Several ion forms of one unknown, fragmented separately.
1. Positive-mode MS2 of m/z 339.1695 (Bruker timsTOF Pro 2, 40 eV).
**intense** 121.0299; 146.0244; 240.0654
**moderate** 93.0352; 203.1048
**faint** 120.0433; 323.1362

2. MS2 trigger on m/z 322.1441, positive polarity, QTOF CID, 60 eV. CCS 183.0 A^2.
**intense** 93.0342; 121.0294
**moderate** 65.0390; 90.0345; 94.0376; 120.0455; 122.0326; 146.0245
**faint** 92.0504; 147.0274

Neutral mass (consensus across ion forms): 338.1622 from 339.1695 as [M+H]+, 338.1634 from 322.1441 as [M+H-NH3]+
formula: C20H22N2O3
fragments: from the [M+H]+ precursor, 240.0654 C14H10NO3+; 203.1048 C13H15O2+; 120.0433 C7H6NO+
name: 2-[3-(cyclohexyloxy)benzamido]benzamide
smiles: NC(=O)c1ccccc1NC(=O)c1cccc(OC2CCCCC2)c1
